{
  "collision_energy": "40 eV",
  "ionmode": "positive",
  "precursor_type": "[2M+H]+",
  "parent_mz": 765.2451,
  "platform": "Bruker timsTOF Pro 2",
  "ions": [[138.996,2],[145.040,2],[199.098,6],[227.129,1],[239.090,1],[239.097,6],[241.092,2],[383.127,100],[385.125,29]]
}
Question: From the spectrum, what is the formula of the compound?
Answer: C20H19ClN4O2
Question: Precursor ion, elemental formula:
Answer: C40H39Cl2N8O4+
Question: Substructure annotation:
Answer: amide; benzene ring; pyrazole; aryl chloride
Question: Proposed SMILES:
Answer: O=C(c1cccc(Cl)c1)N1CCCN(C(=O)c2n[nH]c3ccccc23)CC1
